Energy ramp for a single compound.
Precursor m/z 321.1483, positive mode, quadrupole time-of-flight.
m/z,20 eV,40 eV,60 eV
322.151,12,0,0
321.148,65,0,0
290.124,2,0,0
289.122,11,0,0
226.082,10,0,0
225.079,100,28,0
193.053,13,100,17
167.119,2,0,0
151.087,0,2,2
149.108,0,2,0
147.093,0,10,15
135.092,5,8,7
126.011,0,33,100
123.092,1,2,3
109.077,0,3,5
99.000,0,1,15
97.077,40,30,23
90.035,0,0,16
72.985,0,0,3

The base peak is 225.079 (C11H14ClN2O+) when the collision energy is low and 126.011 (C6H5ClN+) when it is high.
ADDUCT	[M+H]+
FRAGMENTS	289.122 C15H18ClN4+, 225.079 C11H14ClN2O+, 193.053 C10H10ClN2+, 126.011 C6H5ClN+, 97.077 C5H9N2+, 90.035 C6H4N+
FORMULA	C16H21ClN4O
SMILES	COC1CC(c2nc(C)c(C)[nH]2)N(Cc2ccncc2Cl)C1
NAME	3-chloro-4-{[(2S,4R)-2-(4,5-dimethyl-1H-imidazol-2-yl)-4-methoxypyrrolidin-1-yl]methyl}pyridine
